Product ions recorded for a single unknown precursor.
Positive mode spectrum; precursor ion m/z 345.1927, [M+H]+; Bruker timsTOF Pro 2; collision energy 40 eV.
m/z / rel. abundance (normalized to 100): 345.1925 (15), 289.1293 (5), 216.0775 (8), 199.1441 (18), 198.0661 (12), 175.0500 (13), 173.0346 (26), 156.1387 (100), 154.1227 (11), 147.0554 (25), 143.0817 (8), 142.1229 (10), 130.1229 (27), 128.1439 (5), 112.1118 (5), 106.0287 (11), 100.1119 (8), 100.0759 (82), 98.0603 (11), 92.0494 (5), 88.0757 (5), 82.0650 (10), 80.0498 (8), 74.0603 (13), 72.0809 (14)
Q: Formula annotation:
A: C18H24N4O3
Q: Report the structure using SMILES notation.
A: CC(C)CN1CCOC(CNC(=O)c2cc(-c3cccnc3)on2)C1
